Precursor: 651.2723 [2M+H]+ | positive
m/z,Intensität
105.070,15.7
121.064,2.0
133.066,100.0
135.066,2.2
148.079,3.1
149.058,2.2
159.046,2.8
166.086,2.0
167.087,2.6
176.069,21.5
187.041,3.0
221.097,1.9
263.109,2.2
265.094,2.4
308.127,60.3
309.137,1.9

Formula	C19H19NO4
Rdbe	11
Smiles	O=C(O)c1cccc(CCNC(=O)C2COc3ccccc3C2)c1
Name	3-{2-[(3,4-dihydro-2H-1-benzopyran-3-yl)formamido]ethyl}benzoic acid
Instrument	Bruker timsTOF Pro 2
Collision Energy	60 eV
Ccs	242.7
